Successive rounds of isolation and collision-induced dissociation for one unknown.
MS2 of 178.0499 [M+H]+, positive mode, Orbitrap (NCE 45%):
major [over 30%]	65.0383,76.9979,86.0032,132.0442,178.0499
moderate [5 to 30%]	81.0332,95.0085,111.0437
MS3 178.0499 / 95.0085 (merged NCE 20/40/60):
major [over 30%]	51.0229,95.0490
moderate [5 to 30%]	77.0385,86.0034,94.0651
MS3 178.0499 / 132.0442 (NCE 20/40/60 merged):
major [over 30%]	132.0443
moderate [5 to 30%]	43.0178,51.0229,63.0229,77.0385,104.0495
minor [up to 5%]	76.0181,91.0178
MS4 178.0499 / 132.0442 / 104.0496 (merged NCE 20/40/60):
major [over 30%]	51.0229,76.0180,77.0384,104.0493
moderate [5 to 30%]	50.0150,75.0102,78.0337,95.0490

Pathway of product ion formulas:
C9H8NO3+, minus CH2O2 gives C8H6NO+, minus CO gives C7H6N+
FORMULA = C9H7NO3
SMILES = Cc1nc2cc(C(=O)O)ccc2o1
